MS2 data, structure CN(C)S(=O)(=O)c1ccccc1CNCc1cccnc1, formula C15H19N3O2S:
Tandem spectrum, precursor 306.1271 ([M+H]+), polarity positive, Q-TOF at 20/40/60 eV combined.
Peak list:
92.050	100	C6H6N+
261.070	41	C13H13N2O2S+
91.055	7	C7H7+
94.066	6	C6H8N+
306.128	5	C15H20N3O2S+
132.081	3
